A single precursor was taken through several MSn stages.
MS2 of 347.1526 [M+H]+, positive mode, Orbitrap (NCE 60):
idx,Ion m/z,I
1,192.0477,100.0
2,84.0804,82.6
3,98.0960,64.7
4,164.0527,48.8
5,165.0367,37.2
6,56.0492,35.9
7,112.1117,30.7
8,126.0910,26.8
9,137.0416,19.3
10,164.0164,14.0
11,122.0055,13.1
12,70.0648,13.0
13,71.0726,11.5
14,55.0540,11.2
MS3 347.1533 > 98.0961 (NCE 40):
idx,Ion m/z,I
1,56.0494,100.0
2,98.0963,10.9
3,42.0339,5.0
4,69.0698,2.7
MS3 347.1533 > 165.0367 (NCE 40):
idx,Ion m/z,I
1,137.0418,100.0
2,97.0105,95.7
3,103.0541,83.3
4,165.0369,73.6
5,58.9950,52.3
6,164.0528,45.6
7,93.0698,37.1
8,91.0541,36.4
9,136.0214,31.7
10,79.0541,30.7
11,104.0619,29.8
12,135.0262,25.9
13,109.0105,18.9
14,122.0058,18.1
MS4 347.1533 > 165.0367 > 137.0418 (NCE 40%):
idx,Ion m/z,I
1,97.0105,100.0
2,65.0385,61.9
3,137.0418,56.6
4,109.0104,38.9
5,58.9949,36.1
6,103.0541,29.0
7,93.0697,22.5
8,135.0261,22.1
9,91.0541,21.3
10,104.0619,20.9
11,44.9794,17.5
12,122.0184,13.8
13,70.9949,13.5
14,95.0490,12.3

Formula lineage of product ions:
C17H23N4O2S+ -(C11H11N3O2S)-> C6H12N+
Top-ranked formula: C17H22N4O2S
Best-matching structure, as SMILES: CC1CCN(C(=O)Cn2nnc3sc4c(c3c2=O)CCCC4)CC1
